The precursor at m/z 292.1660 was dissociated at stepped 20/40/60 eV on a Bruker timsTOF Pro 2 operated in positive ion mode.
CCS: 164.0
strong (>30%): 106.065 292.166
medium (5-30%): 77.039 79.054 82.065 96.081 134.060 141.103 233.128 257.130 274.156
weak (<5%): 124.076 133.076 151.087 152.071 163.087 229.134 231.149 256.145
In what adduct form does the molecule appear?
[M+H]+
Suggest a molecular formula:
C15H21N3O3
Proposed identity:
2-[1-(5,6-dimethylpyridine-2-carbonyl)-3-hydroxypiperidin-3-yl]acetamide
Top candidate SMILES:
Cc1ccc(C(=O)N2CCCC(O)(CC(N)=O)C2)nc1C
